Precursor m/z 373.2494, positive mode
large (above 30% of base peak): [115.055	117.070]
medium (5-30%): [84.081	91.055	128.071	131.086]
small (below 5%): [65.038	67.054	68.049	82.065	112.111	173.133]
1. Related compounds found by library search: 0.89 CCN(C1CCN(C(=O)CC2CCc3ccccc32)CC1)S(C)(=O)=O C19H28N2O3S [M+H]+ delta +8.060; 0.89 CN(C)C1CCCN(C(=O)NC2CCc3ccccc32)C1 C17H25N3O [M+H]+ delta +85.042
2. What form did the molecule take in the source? [M+H]+
3. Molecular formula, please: C22H32N2O3
4. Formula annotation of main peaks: 131.086 C10H11+, 128.071 C6H10NO2+, 117.070 C9H9+, 115.055 C9H7+, 84.081 C5H10N+
5. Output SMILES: CCOC(=O)N1CCC(NC(=O)C2(c3ccc(C(C)(C)C)cc3)CC2)CC1
6. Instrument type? Bruker timsTOF Pro 2
7. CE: 60 eV
8. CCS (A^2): 202.2
